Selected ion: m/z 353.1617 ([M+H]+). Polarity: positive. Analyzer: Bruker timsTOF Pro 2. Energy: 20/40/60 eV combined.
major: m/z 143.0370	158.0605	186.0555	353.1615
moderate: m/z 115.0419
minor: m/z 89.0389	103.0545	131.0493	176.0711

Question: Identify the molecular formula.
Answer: C19H20N4O3
Question: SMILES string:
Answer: COc1nc(C(=O)N2CCC(c3nc(C)no3)CC2)cc2ccccc12
